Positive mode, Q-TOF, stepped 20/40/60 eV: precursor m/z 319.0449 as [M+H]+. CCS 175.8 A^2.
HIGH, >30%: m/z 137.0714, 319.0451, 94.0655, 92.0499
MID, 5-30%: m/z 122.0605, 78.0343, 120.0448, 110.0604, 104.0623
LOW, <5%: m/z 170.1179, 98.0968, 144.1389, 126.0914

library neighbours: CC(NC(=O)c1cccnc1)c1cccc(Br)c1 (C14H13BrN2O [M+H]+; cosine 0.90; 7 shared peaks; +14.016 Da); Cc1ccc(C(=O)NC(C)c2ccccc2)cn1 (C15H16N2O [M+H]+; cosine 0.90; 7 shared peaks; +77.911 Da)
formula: C15H15BrN2O
fragments: 137.0714 C7H9N2O+, 122.0605 C7H8NO+, 94.0655 C6H8N+, 92.0499 C6H6N+, 78.0343 C5H4N+
smiles: Cc1ccc(C(=O)NC(C)c2cccc(Br)c2)cn1
